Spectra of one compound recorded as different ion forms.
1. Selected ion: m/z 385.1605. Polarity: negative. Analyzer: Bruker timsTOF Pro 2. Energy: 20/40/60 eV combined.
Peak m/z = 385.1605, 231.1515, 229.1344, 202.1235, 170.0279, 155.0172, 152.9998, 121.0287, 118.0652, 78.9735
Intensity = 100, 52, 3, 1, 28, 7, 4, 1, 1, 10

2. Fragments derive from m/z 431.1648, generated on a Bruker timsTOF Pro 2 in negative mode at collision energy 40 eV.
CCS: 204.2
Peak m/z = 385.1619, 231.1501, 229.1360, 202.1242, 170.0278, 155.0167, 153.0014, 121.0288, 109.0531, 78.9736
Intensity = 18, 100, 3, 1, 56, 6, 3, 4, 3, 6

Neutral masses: 386.1678 from 385.1605 as [M-H]-, 386.1666 from 431.1648 as [M+HCOO]-.
- Provide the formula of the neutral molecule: C21H26N2O3S
- MS2 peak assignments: from the [M+HCOO]- precursor, 385.1619 C21H25N2O3S-, 231.1501 C14H19N2O-, 170.0278 C7H8NO2S-, 155.0167 C7H7O2S-, 78.9736 HNO2S-
- Elucidated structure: Cc1ccc(CNC(=O)C2CCN(S(=O)(=O)Cc3ccccc3)CC2)cc1
